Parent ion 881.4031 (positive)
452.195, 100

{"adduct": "[2M+Na]+", "formula": "C26H27N3O3", "fragments": "452.195 C26H27N3NaO3+", "instrument": "Bruker timsTOF Pro 2", "collision_energy": "20/40/60 eV combined", "ccs": "285.0"}
